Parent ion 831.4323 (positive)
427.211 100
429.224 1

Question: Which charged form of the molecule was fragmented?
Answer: [2M+Na]+
Question: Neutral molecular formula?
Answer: C24H28N4O2
Question: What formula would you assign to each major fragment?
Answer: 427.211 C24H28N4NaO2+
Question: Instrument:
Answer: Bruker timsTOF Pro 2
Question: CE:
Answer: 60 eV
Question: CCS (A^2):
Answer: 286.1
